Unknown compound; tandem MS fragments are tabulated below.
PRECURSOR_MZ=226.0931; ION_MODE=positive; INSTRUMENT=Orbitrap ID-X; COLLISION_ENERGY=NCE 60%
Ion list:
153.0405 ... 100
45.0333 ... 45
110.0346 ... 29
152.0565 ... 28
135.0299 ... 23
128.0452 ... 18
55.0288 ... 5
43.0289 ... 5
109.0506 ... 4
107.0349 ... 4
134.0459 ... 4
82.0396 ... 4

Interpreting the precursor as [M+H]+ gives M = 226.0931 - 1.0073, i.e. 225.0858 Da.
Candidates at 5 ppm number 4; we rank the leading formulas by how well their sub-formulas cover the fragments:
C8H11N5O3 -1.6 ppm, 100%
C8H19NO2S2 +0.5 ppm, 17%
C7H15NO7 +4.3 ppm, 17%
Unlike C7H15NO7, C8H11N5O3 can explain m/z 152.0565, namely as C5H6N5O+.
Consensus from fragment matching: C8H11N5O3 (-1.6 ppm error, RDBE 6).
How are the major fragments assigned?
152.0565 C5H6N5O+, loss of C3H6O2; protonated guanine
135.0299 C5H3N4O+, loss of C3H9NO2
109.0506 C4H5N4+, loss of C4H7NO3
107.0349 C4H3N4+, loss of C4H9NO3
45.0333 C2H5O+, loss of C6H7N5O2
Classification: Imidazopyrimidines / Purines and purine derivatives
Biological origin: Epicoccum nigrum
The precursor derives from acyclovir (C8H11N5O3), SMILES Nc1nc(=O)c2ncn(COCCO)c2[nH]1.
Remember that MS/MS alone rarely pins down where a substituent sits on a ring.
